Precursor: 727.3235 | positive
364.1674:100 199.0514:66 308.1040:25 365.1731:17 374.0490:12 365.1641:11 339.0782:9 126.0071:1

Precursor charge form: [2M+H]+
Predicted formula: C21H21N3O3
Unsaturation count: 13
Output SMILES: C(C)(C)(C)c1ccc(O)c(NC(=O)c2cccc(Oc3cnccn3)c2)c1
Title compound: N-(5-tert-butyl-2-hydroxyphenyl)-3-(pyrazin-2-yloxy)benzamide
Instrument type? Bruker timsTOF Pro 2
Energy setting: 20/40/60 eV combined
CCS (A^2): 257.7
